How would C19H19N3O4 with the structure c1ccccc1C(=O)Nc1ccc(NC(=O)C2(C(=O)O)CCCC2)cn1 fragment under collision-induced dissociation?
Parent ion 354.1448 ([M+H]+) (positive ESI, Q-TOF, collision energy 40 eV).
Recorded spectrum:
77.039 0.16 [C6H5+]
95.049 0.17 [C6H7O+]
105.034 1.00 [C7H5O+]
121.040 0.09 [C6H5N2O+]
161.108 0.16 [C10H13N2+]
181.076 0.09 [C12H9N2+]
187.087 0.21 [C11H11N2O+]
189.103 0.23 [C11H13N2O+]
222.067 0.55 [C13H8N3O+]
240.077 0.30 [C13H10N3O2+]
292.145 0.72 [C18H18N3O+]
310.156 0.29 [C18H20N3O2+]
CCS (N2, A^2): 191.4
